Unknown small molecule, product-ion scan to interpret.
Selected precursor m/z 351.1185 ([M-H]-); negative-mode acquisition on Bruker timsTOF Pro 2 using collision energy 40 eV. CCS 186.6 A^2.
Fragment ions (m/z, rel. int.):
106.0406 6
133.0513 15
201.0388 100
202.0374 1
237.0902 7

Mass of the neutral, [M-H]- basis: 351.1185 + 1.0073 = 352.1258 Da
Elemental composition C15H15F3N6O (-0.5 ppm, RDBE 10), picked from 86 formulas within 10 ppm.
Fragments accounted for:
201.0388 C7H4F3N4-, loss of C8H10N2O
133.0513 C6H5N4-, loss of C9H9F3N2O
Portions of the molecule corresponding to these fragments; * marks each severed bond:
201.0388 *c1cc(C)nc2nc(C(F)(F)F)nn12
133.0513 *c1nc2nc(C)cc(*)n2n1
Name: 2-{[5-methyl-2-(trifluoromethyl)-[1,2,4]triazolo[1,5-a]pyrimidin-7-yl][(pyridin-3-yl)methyl]amino}ethan-1-ol; Formula: C15H15F3N6O; SMILES: Cc1cc(N(CCO)Cc2cccnc2)n2nc(C(F)(F)F)nc2n1
